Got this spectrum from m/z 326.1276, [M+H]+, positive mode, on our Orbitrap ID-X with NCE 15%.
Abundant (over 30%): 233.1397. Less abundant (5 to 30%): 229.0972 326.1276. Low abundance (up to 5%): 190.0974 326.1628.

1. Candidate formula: C13H19N5O3S
2. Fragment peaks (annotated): 233.1397 C12H17N4O+
3. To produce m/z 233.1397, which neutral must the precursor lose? CH3NO2S
4. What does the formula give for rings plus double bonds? 7
